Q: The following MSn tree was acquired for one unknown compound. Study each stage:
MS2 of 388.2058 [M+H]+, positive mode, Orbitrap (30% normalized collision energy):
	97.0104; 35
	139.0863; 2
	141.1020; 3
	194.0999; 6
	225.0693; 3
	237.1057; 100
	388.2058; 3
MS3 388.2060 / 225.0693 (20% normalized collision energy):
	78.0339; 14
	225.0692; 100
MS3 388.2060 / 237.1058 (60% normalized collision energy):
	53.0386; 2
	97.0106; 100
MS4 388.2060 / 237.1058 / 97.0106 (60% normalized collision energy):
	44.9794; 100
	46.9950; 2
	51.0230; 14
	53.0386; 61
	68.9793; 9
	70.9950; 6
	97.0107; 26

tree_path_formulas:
C21H30N3O2S+, minus C9H13NO gives C12H17N2OS+, minus C7H12N2O gives C5H5S+
What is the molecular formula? C21H29N3O2S
What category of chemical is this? Anisoles
What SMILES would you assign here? COc1ccc(CCNC(=O)NCC2CCN(Cc3ccsc3)CC2)cc1
